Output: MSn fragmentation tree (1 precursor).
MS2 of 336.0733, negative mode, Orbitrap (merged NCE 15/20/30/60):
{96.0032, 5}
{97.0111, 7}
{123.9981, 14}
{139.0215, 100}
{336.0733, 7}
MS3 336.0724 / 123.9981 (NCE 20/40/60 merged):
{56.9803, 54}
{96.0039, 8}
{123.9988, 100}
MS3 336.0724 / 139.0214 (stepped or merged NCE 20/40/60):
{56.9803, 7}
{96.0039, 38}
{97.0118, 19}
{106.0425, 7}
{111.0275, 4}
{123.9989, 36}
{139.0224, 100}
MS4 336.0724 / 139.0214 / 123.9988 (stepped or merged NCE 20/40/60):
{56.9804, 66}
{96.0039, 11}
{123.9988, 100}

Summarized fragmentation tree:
C16H18NO3S2-, minus C10H14NO2S gives C6H4OS-
C16H18NO3S2-, minus C9H11NO2S gives C7H7OS-, minus CH3 gives C6H4OS-
In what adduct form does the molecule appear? [M-H]-
Proposed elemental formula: C16H19NO3S2
Annotation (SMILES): CC(=O)c1ccc(CCNS(=O)(=O)Cc2cccc(C)c2)s1
